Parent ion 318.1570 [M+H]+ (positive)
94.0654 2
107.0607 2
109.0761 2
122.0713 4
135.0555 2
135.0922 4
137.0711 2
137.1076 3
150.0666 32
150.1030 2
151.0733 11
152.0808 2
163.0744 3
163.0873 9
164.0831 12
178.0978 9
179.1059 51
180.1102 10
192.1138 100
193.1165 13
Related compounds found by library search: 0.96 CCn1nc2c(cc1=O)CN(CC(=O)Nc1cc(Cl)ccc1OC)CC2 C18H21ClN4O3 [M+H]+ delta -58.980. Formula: C15H19N5O3. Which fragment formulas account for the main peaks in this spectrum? 192.1138 C10H14N3O+, 164.0831 C8H10N3O+, 150.0666 C7H8N3O+. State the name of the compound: 2-{2-ethyl-3-oxo-2H,3H,5H,6H,7H,8H-pyrido[4,3-c]pyridazin-6-yl}-N-(5-methyl-1,2-oxazol-3-yl)acetamide. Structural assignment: CCn1nc2c(cc1=O)CN(CC(=O)Nc1cc(C)on1)CC2. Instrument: Bruker timsTOF Pro 2. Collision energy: 40 eV. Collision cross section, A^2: 180.6.
